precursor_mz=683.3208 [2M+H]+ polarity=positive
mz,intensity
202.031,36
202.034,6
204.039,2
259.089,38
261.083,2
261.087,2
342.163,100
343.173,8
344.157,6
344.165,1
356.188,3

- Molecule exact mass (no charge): 341.1562
- Molecular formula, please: C19H23N3OS
- Calculated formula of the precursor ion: C38H47N6O2S2+
- Which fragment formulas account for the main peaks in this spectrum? 342.163 C19H24N3OS+; 259.089 C14H15N2OS+; 202.031 C11H8NOS+
- Which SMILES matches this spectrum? Cc1nc(-c2ccc(C(=O)N(C3CCNCC3)C3CC3)cc2)cs1
- Which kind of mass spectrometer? Bruker timsTOF Pro 2
- CE: 40 eV
